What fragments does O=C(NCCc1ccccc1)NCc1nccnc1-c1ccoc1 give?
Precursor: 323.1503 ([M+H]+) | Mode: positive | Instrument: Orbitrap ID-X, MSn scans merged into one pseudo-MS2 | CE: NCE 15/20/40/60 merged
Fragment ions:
51.023 : 8
77.038 : 17
78.034 : 12
79.054 : 4
95.049 : 11
96.044 : 3
104.049 : 25
105.045 : 18
105.070 : 19
122.096 : 9
131.060 : 84
157.040 : 3
159.055 : 100
176.082 : 63
202.061 : 21
323.149 : 5
